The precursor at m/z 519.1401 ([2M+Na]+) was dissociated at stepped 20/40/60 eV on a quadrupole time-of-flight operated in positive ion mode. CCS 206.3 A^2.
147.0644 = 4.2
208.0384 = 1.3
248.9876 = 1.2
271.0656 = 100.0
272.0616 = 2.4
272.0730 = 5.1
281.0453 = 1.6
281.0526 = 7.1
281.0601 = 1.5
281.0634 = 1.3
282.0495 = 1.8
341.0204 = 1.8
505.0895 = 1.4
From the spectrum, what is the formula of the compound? C13H10F2N2O
Assign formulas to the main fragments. 271.0656 C13H10F2N2NaO+
